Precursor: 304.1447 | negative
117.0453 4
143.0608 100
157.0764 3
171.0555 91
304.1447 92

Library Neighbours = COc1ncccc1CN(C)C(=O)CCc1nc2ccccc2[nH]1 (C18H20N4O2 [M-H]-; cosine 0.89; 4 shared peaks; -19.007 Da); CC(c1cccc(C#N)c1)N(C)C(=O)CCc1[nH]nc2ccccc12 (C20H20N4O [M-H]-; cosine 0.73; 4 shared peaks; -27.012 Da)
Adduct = [M-H]-
Neutral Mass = 305.1528
Candidate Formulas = C9H17F2N9O (-1.4 ppm), C12H16FN9 (+2.3 ppm), C19H19N3O (-2.7 ppm), C8H21F2N5O5 (+3.0 ppm), C13H24ClF4N (-4.5 ppm); 10 CHNOPSFCl formulas within 5 ppm
Formula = C19H19N3O
Smiles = Cc1cccc(N2CC(c3nc4ccccc4[nH]3)CC2=O)c1C
Name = 4-(1H-benzimidazol-2-yl)-1-(2,3-dimethylphenyl)pyrrolidin-2-one
Instrument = Orbitrap ID-X
Collision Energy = merged NCE 20/45/60
